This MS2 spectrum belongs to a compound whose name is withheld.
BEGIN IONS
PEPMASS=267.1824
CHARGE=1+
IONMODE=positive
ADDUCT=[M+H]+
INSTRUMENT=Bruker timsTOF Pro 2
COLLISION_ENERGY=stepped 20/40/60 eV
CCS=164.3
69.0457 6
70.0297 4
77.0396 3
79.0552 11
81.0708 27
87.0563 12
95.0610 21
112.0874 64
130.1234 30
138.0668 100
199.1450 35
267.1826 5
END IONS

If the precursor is [M+H]+, then M = 267.1824 - 1.0073 = 266.1751 Da.
Even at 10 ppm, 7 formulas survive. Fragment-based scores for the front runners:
C10H23FN4O3 -1.1 ppm, 57%
C11H27N2O3P -3.0 ppm, 66%
C13H22N4O2 +3.2 ppm, 100%
C12H27ClN2O2 -3.7 ppm, 42%
Most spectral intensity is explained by C13H22N4O2; it sits at +3.2 ppm with RDBE 5.
Product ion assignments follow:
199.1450 C10H19N2O2+, loss of C3H4N2
138.0668 C6H8N3O+, loss of C7H15NO
130.1234 C7H16NO+, loss of C6H7N3O
112.0874 C5H10N3+, loss of C8H13NO2
81.0708 C6H9+, loss of C7H14N4O2
Substructure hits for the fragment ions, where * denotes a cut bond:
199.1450 *CCNC(=O)NCC1(COC)CCC1
138.0668 *C(=O)NCCn1cccn1
130.1234 *NCC1(COC)CCC1
112.0874 *NCCn1cccn1
Everything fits COCC1(CNC(=O)NCCn2cccn2)CCC1, a C13H22N4O2 molecule.
